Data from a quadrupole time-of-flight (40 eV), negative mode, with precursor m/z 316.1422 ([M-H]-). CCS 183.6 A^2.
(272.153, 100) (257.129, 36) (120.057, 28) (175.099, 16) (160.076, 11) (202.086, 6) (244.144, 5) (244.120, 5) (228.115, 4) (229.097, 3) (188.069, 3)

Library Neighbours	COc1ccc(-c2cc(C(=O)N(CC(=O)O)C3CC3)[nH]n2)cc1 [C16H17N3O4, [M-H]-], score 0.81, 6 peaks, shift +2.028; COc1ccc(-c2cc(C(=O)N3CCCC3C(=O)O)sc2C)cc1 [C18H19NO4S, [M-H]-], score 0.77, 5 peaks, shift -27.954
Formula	C15H19N5O3
Fragments	272.153 C14H18N5O-; 244.120 C12H14N5O-; 175.099 C9H11N4-; 120.057 C6H6N3-
Smiles	Cc1nn(C)c(C)c1-c1cc(C(=O)N2CCCC2C(=O)O)[nH]n1
